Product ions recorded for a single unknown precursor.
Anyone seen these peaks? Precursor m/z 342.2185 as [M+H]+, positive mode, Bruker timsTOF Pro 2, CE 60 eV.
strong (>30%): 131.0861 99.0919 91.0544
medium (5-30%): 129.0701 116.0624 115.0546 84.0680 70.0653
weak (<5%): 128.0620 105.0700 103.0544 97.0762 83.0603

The [M+H]+ assignment implies a neutral mass of 342.2185 - 1.0073 = 341.2112 Da.
Elemental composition C20H27N3O2 (+2.6 ppm, RDBE 9), picked from 29 formulas within 10 ppm.
Consistent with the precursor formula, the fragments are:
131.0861 C10H11+, loss of C10H17N3O2
129.0701 C10H9+, loss of C10H19N3O2
116.0624 C9H8+, loss of C11H20N3O2
115.0546 C9H7+, loss of C11H21N3O2
99.0919 C5H11N2+, loss of C15H17NO2
91.0544 C7H7+, loss of C13H21N3O2; benzyl/tropylium
70.0653 C4H8N+, loss of C16H20N2O2
Explained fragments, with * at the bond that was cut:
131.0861 *Cc1ccc2c(c1)CCC2
129.0701 *Cc1ccc2c(c1)CCC2
116.0624 *c1ccc2c(c1)CCC2
115.0546 *c1ccc2c(c1)CCC2
Answer: C20H27N3O2, O=C(CN1CCN(C(=O)Cc2ccc3c(c2)CCC3)CC1)NC1CC1
